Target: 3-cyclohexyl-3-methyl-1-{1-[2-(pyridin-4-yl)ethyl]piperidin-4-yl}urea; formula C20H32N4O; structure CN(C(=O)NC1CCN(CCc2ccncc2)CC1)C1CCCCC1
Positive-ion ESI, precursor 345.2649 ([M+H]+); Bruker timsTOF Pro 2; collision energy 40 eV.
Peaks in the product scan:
strong (>30%): 83.086 [C6H11+] 139.087 [C7H11N2O+] 140.108 [C8H14NO+] 232.144 [C13H18N3O+]
medium (5-30%): 189.139 [C12H17N2+] 209.165 [C12H21N2O+] 252.208 [C14H26N3O+]
